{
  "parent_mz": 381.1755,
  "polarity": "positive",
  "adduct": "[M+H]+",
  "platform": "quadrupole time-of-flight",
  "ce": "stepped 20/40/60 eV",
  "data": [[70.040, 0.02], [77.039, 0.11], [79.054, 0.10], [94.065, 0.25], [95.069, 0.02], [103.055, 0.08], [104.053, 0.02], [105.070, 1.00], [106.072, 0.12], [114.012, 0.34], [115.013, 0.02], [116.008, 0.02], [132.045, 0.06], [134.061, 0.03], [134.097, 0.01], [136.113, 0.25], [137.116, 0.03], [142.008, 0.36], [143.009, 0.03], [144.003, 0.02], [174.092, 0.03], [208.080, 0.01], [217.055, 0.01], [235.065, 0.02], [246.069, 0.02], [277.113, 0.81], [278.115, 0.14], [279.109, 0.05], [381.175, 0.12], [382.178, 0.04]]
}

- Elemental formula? C21H24N4OS
- Give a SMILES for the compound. CC(C)N(C(=O)CSc1nncn1C(C)c1ccccc1)c1ccccc1
- Give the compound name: N-phenyl-2-{[4-(1-phenylethyl)-4H-1,2,4-triazol-3-yl]sulfanyl}-N-(propan-2-yl)acetamide
